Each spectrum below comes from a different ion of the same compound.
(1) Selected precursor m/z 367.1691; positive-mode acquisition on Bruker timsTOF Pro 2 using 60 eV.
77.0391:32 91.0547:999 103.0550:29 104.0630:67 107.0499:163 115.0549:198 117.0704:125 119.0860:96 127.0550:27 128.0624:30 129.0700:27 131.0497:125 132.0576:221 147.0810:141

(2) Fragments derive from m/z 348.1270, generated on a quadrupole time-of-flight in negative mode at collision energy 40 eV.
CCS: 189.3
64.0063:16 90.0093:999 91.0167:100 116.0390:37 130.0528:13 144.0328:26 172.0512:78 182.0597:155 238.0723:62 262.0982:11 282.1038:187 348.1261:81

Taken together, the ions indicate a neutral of 349.1353 from 367.1691 as [M+NH4]+, 349.1343 from 348.1270 as [M-H]-.
formula: C19H16FN5O
fragments: from the [M-H]- precursor, 238.0723 C12H8N5O-, 90.0093 C4N3-
smiles: CN(Cc1ccccc1F)C(=O)c1ccc(-n2ncc(C#N)c2N)cc1
